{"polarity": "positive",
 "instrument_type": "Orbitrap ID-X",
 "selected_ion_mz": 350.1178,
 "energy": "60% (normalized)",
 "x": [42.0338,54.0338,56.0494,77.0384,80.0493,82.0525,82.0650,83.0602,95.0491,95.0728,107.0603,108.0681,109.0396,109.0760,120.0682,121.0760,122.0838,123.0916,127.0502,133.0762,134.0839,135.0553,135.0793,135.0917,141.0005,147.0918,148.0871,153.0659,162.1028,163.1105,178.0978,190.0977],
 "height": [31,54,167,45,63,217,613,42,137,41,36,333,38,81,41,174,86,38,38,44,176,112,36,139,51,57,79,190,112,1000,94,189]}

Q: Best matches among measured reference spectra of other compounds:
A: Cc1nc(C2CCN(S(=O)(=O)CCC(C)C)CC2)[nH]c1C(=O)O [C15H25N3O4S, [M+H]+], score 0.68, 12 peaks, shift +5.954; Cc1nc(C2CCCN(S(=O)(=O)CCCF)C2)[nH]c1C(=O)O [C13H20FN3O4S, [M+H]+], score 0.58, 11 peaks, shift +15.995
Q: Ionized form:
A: [M+H]+
Q: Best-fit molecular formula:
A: C16H19N3O4S
Q: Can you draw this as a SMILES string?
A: Cc1[nH]c(C2CCN(S(=O)(=O)c3ccccc3)CC2)nc1C(=O)O
